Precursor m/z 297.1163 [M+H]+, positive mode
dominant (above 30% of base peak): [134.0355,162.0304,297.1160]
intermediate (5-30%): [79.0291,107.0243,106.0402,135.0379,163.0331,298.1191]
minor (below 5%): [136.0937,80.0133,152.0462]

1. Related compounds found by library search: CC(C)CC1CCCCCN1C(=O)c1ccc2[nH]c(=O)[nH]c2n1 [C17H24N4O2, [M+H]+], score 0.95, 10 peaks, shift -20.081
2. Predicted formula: C13H14F2N4O2
3. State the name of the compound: 5-[4-(difluoromethyl)piperidine-1-carbonyl]-1H,2H,3H-imidazo[4,5-b]pyridin-2-one
4. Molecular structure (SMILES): [nH]1c(=O)[nH]c2ccc(C(=O)N3CCC(C(F)F)CC3)nc12
5. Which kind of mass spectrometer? Bruker timsTOF Pro 2
6. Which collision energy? 20/40/60 eV combined
7. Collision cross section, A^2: 165.4
